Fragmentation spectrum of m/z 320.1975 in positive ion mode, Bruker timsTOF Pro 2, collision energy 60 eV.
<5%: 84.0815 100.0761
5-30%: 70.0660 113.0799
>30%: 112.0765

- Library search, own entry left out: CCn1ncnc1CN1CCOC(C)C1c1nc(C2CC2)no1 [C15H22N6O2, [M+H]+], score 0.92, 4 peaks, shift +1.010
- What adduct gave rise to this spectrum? [M+H]+
- Exact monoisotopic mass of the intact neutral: 319.1896
- Formula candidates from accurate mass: C17H25N3O3 (+2.0 ppm), C15H22FN7 (-5.8 ppm), C10H22FN9O2 (+6.8 ppm); 16 CHNOPSFCl formulas within 10 ppm
- Identify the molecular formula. C17H25N3O3
- What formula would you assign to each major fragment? 112.0765 C6H10NO+; 84.0815 C5H10N+; 70.0660 C4H8N+
- Best-matching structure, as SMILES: C1CCN(C(C)=O)CCN1CCC(=O)Nc1cccc(OC)c1
